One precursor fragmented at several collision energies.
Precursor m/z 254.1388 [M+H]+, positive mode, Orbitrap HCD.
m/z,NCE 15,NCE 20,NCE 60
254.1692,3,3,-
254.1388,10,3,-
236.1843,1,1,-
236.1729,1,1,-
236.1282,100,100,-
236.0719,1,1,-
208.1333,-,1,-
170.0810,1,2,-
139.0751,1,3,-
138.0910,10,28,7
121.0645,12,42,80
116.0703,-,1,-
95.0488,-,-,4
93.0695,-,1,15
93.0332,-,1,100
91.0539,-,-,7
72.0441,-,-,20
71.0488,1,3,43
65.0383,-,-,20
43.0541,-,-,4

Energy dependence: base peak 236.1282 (C13H18NO3+) at low CE -> 93.0332 (C6H5O+) at high CE.
1. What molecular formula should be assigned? C13H19NO4
2. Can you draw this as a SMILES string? O=C(NC1C2CCC(C2)C1C(=O)O)C1CCCO1
